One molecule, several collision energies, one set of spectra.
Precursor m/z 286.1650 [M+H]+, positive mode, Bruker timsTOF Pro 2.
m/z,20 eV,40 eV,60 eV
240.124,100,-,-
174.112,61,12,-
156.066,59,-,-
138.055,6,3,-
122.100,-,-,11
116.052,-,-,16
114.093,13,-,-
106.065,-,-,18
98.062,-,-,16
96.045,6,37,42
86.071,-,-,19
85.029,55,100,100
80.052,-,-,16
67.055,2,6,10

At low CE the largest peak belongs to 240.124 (C12H18NO4+); by high CE, 85.029 (C4H5O2+) is largest.
Q: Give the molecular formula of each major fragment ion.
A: 240.124 C12H18NO4+, 174.112 C8H16NO3+, 156.066 C7H10NO3+, 114.093 C6H12NO+, 106.065 C7H8N+, 96.045 C5H6NO+, 86.071 C5H10O+, 85.029 C4H5O2+
Q: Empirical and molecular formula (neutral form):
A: C14H23NO5
Q: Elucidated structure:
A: CCOC1CC1C(=O)N(CCC(=O)O)C1CCOCC1
